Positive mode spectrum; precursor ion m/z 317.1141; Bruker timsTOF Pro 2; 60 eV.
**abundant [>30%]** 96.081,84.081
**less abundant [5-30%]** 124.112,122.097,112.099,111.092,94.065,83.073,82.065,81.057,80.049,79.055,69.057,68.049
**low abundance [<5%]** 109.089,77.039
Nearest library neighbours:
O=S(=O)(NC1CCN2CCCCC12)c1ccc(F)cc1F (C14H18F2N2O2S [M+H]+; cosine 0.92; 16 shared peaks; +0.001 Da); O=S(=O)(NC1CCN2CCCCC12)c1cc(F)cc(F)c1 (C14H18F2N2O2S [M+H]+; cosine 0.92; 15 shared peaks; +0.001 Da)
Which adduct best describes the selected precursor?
[M+H]+
Formula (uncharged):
C14H18F2N2O2S
Diagnostic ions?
84.081 = tetrahydropyridinium (piperidine type)
Q: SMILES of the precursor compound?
O=S(=O)(NC1CCN2CCCCC12)c1cc(F)ccc1F
Name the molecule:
2,5-difluoro-N-(octahydroindolizin-1-yl)benzene-1-sulfonamide
